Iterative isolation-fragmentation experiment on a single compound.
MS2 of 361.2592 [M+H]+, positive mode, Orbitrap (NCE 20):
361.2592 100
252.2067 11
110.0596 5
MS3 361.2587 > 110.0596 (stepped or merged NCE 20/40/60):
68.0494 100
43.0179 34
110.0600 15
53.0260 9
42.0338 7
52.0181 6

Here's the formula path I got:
C20H33N4O2+ -(C14H25N3O)-> C6H8NO+
1. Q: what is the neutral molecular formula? C20H32N4O2
2. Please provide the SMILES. C1CN(Cc2c(C)noc2C)CCC1OCC#CCN1CCN(C)CC1
